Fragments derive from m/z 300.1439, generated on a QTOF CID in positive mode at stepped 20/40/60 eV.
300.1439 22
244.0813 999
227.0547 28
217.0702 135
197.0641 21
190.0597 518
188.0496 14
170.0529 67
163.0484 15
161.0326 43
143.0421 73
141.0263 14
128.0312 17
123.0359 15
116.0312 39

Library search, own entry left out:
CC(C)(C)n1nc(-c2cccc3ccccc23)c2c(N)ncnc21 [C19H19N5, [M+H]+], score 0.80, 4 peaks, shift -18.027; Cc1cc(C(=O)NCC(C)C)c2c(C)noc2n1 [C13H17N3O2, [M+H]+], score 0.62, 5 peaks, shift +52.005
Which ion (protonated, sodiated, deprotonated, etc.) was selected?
[M+H]+
Formulas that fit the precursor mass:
C8H22FN7S2 (+1.4 ppm), C8H22N5O5P (+2.6 ppm), C13H16F3N5 (+2.8 ppm), C15H25NOS2 (-3.8 ppm), C15H17N5O2 (-5.4 ppm); 24 CHNOPSFCl formulas within 10 ppm
What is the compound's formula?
C13H16F3N5
What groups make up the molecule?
pyrazole; pyrimidine; trifluoromethyl
Enter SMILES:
Cc1cc(C(F)(F)F)nc(Nc2cnn(C(C)(C)C)c2)n1
